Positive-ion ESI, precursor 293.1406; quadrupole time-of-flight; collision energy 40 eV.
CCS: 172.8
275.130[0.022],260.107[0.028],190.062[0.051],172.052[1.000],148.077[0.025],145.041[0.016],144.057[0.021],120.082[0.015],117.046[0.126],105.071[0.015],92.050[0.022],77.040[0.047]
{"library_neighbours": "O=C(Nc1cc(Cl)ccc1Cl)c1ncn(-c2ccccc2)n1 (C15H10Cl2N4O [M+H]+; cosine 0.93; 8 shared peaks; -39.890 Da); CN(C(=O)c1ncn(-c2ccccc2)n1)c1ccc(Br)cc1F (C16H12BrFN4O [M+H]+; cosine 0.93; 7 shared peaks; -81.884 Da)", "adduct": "[M+H]+", "neutral_mass": "292.1324", "candidate_formulas": "C9H18ClFN8 (+2.1 ppm), C17H16N4O (+3.1 ppm), C8H19F3N4O4 (-8.6 ppm); 25 CHNOPSFCl formulas within 10 ppm", "formula": "C17H16N4O", "fragments": "172.052 C9H6N3O+; 77.040 C6H5+", "smiles": "Cc1cccc(NC(=O)c2ncn(-c3ccccc3)n2)c1C"}
